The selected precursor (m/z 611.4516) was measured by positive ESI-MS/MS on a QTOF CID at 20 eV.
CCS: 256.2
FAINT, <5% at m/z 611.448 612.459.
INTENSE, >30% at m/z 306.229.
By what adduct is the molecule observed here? [2M+H]+. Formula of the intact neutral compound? C16H27N5O.
